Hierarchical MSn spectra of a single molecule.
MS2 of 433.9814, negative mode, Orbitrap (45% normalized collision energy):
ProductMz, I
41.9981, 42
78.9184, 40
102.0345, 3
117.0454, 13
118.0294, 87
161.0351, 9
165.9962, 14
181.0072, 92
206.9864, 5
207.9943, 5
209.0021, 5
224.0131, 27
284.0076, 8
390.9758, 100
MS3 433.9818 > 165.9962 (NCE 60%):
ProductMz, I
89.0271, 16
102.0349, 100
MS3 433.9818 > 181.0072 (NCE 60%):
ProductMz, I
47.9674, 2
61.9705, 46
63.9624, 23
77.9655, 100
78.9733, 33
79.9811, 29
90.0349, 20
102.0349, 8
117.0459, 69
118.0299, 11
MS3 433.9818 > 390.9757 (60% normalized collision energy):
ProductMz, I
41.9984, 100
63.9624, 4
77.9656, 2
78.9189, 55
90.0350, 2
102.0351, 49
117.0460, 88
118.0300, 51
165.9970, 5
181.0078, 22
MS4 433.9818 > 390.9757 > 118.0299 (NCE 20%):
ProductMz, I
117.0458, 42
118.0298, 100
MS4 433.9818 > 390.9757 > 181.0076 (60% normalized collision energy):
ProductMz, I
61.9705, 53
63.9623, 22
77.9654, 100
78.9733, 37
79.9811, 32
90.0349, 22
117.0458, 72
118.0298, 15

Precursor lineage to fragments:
C17H13BrN3O4S- -(C10H9BrN2O2)-> C7H4NO2S-
C17H13BrN3O4S- -(C10H8BrNO2)-> C7H5N2O2S-
C17H13BrN3O4S- -(CHNO)-> C16H12BrN2O3S- -(C9H7BrO)-> C7H5N2O2S-
Q: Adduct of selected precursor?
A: [M-H]-
Q: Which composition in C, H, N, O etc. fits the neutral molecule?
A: C17H14BrN3O4S
Q: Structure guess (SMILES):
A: Cc1cc(Br)ccc1CC(=O)NS(=O)(=O)c1cccc(-c2nnco2)c1
